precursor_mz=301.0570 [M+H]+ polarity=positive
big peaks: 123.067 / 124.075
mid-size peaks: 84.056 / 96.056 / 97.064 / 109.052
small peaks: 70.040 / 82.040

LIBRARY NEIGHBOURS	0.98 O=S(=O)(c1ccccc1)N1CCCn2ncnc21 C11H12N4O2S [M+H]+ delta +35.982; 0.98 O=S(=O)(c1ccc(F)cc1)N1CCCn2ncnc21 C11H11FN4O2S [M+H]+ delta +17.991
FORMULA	C11H10F2N4O2S
SMILES	O=S(=O)(c1cccc(F)c1F)N1CCCn2ncnc21
INSTRUMENT	Bruker timsTOF Pro 2
COLLISION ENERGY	40 eV
CCS	154.2
